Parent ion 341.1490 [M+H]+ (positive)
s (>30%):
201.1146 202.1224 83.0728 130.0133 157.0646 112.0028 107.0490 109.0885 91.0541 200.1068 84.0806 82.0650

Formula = C19H20N2O4
Fragments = 202.1224 C13H16NO+, 201.1146 C13H15NO+, 157.0646 C11H9O+, 112.0028 C4H2NO3+, 109.0885 C7H11N+, 107.0490 C7H7O+, 91.0541 C7H7+, 83.0728 C5H9N+
Smiles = CCOc1nc(C(=O)N2CCCC3(C=Cc4ccccc4O3)C2)co1
Instrument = Orbitrap ID-X
Collision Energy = NCE 60
